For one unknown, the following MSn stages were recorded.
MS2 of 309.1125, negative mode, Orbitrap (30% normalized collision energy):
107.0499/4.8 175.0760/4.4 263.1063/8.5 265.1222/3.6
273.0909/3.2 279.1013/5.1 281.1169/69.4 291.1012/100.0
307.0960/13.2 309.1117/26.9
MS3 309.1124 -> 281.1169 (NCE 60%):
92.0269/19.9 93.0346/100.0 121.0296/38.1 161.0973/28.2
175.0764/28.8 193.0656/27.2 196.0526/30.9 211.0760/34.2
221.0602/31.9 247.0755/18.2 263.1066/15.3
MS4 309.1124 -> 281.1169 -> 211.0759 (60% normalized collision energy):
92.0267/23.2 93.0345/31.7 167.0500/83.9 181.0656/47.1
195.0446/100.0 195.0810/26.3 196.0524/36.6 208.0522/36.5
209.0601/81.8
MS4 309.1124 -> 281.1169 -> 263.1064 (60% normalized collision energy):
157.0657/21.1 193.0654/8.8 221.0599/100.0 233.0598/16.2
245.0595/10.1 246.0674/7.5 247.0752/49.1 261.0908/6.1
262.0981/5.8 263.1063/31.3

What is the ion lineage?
C19H17O4- -(CO)-> C18H17O3- -(C4H6O)-> C14H11O2-
C19H17O4- -(CO)-> C18H17O3- -(H2O)-> C18H15O2-
{"adduct": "[M-H]-", "formula": "C19H18O4", "class": "Phenanthrenes and derivatives / Phenanthrols", "smiles": "C1(O)c2ccc3c(c2C(=O)c2cccc(O)c21)C(O)CC(C)C3"}
